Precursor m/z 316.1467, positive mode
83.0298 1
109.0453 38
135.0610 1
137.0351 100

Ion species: [M+H]+. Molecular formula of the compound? C17H18FN3O2. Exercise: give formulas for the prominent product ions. 137.0351 C6H5N2O2+; 109.0453 C7H6F+. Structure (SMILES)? C1COc2cc(C(=O)NCC3(c4cccc(F)c4)CCC3)nn21. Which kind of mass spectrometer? Bruker timsTOF Pro 2. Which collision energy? 40 eV.
